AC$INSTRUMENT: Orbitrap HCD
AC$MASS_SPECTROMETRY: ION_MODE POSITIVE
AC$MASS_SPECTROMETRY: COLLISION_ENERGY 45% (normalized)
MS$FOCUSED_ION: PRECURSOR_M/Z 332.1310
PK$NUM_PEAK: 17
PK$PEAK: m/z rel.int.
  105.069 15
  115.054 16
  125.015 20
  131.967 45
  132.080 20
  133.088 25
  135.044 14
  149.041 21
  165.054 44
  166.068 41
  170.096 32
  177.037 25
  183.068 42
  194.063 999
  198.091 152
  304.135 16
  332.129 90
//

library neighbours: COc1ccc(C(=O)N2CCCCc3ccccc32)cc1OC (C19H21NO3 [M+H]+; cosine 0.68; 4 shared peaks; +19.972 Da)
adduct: [M+H]+
formula: C18H21NO3S
precursor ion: C18H22NO3S+
groups: ketone; methoxy; benzene ring; thiophene
smiles: COc1cccc(C(=O)c2c(N)sc3c2CCC(C)C3)c1OC
